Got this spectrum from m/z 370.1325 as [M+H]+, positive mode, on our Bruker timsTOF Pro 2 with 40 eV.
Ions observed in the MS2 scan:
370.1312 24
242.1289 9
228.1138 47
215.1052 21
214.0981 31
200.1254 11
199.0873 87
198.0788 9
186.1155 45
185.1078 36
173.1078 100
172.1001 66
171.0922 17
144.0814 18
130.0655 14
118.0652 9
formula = C20H20ClN3O2
groups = amide; benzene ring; pyrazole; aryl chloride
smiles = Cc1nn(-c2ccccc2)c(C)c1C(=O)NCCOc1ccc(Cl)cc1
